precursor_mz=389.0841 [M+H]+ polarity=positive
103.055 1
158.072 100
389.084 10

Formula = C18H17ClN4O2S
Smiles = CN(Cc1cnn(-c2ccccc2)n1)C1CS(=O)(=O)c2ccc(Cl)cc21
Instrument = Bruker timsTOF Pro 2
Collision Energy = 20 eV
Ccs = 189.4
